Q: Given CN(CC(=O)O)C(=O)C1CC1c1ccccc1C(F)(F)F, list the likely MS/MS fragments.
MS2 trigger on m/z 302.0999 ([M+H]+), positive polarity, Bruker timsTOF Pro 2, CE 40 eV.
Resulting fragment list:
Short (up to 5%):
115.0546 159.0422
Medium (5 to 30%):
116.0625 127.0546 145.0455 164.0439 173.0406 185.0575 213.0527 223.0490
Tall (over 30%):
144.0574 165.0517 193.0465 195.0421
